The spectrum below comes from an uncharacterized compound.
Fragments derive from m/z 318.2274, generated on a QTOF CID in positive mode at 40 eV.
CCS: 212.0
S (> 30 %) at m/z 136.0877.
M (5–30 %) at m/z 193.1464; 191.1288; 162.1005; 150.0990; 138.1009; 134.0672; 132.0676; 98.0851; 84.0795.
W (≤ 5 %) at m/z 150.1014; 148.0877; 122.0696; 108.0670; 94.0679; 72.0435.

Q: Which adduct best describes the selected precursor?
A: [M+H]+
Q: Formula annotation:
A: C17H27N5O
Q: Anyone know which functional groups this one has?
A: tertiary amine; aniline nitrogen; piperazine; morpholine; pyrimidine
Q: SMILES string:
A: C1CCC12COCCN2Cc1cnc(N2CCN(C)CC2)nc1
